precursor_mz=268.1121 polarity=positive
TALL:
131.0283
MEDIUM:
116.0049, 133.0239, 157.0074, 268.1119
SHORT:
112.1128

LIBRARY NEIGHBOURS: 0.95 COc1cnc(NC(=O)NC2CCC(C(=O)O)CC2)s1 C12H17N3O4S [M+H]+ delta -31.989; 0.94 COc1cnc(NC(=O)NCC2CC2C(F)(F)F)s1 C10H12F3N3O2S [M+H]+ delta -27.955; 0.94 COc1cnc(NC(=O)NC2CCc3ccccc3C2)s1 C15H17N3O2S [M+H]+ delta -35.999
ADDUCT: [M+H]+
NEUTRAL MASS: 267.1041
FORMULA: C12H17N3O2S
NAME: 1-[(cyclohex-3-en-1-yl)methyl]-3-(5-methoxy-1,3-thiazol-2-yl)urea
SMILES: COc1cnc(NC(=O)NCC2CC=CCC2)s1
INSTRUMENT: Bruker timsTOF Pro 2
COLLISION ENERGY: 20 eV
CCS: 162.6
